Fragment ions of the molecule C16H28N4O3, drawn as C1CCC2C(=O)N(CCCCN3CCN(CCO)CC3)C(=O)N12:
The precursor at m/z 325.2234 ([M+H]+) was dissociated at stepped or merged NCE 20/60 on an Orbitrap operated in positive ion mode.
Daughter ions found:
325.2233:100[C16H29N4O3+] 125.0707:47[C6H9N2O+] 141.0656:12[C6H9N2O2+] 70.0649:9[C4H8N+] 195.1127:6[C10H15N2O2+] 88.0754:5[C4H10NO+] 167.1178:5[C9H15N2O+] 98.0598:4[C5H8NO+] 153.0656:4[C7H9N2O2+] 97.0758:3[C5H9N2+] 128.0941:3[C6H12N2O+]
